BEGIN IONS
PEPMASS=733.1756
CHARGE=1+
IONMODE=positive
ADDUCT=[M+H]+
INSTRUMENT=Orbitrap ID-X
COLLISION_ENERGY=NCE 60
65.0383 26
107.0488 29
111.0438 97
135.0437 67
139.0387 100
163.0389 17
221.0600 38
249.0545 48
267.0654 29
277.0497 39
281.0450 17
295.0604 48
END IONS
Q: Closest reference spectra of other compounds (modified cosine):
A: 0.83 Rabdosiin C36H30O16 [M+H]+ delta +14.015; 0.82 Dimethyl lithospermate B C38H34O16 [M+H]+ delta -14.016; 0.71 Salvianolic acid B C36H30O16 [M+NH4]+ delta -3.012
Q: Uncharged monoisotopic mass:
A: 732.1690
Q: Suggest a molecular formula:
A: C37H32O16
Q: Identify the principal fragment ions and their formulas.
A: 139.0387 C7H7O3+, 135.0437 C8H7O2+, 111.0438 C6H7O2+
Q: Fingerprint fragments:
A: 163.0389 = caffeoyl acylium, 107.0488 = hydroxybenzyl
Q: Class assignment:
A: Phenylpropanoids and polyketides / 2-arylbenzofuran flavonoids
Q: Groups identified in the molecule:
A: carboxylic acid, ester, phenol, methoxy, benzene ring
Q: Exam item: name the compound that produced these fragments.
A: 9''-Methyl salvianolate B
Q: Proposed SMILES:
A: COC(=O)C(Cc1ccc(O)c(O)c1)OC(=O)C1c2c(C=CC(=O)OC(Cc3ccc(O)c(O)c3)C(=O)O)ccc(O)c2OC1c1ccc(O)c(O)c1
